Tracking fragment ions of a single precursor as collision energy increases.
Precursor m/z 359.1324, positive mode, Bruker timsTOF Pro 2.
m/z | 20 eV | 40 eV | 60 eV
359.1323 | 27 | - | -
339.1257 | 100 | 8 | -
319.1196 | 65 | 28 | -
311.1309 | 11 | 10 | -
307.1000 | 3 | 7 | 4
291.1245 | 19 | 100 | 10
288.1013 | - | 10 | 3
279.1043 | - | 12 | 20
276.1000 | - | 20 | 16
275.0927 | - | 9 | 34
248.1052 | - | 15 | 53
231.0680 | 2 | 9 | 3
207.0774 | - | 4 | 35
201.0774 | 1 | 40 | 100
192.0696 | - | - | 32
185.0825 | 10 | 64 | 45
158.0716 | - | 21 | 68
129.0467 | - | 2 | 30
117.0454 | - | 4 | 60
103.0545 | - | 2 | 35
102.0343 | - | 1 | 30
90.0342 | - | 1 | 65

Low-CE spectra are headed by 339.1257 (C18H16FN4O2+); high-CE spectra are headed by 201.0774 (C10H9N4O+).
Ion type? [M+H]+. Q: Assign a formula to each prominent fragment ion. 339.1257 C18H16FN4O2+, 319.1196 C18H15N4O2+, 291.1245 C17H15N4O+, 279.1043 C16H12FN4+, 201.0774 C10H9N4O+, 185.0825 C10H9N4+, 158.0716 C9H8N3+, 102.0343 C7H4N+. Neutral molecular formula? C18H16F2N4O2. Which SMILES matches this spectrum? COc1ccc(C(F)(F)C(=O)Nc2cccc(-c3n[nH]c(C)n3)c2)cc1. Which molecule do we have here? 2,2-difluoro-2-(4-methoxyphenyl)-N-[3-(5-methyl-1H-1,2,4-triazol-3-yl)phenyl]acetamide.
